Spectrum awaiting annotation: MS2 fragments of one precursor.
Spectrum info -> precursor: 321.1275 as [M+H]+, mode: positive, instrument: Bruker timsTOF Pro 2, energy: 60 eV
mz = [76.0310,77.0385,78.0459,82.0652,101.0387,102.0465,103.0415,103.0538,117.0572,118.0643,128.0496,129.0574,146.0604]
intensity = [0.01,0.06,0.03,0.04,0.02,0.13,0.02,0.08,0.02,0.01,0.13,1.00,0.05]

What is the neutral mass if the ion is [M+H]+? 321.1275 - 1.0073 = 320.1202 Da.
Elemental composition C16H20N2O3S (+2.4 ppm, RDBE 8), picked from 56 formulas within 10 ppm.
Annotated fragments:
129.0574 C9H7N+, loss of C7H14NO3S
128.0496 C9H6N+, loss of C7H15NO3S
82.0652 C5H8N+, loss of C11H13NO3S
77.0385 C6H5+, loss of C10H16N2O3S; phenyl
Assigned: 5-{[3-(ethoxymethyl)pyrrolidin-1-yl]sulfonyl}quinoline / C16H20N2O3S / CCOCC1CCN(S(=O)(=O)c2cccc3ncccc23)C1
